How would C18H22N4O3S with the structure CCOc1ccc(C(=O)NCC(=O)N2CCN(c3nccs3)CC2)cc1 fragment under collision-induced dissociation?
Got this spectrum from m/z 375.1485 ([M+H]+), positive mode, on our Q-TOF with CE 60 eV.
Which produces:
> x:121.029, int:1000, assignment:C7H5O2+
> x:93.034, int:258, assignment:C6H5O+
> x:149.060, int:182, assignment:C9H9O2+
> x:127.033, int:112, assignment:C5H7N2S+
> x:170.075, int:41, assignment:C7H12N3S+
> x:65.039, int:34, assignment:C5H5+
CCS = 183.4
